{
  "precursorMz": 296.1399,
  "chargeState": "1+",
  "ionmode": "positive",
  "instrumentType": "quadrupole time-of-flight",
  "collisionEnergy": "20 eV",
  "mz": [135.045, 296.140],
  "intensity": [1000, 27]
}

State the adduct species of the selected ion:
[M+H]+
Formula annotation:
C17H17N3O2
Translate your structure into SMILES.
COc1ccc(C(=O)N(CCC#N)Cc2ccccn2)cc1
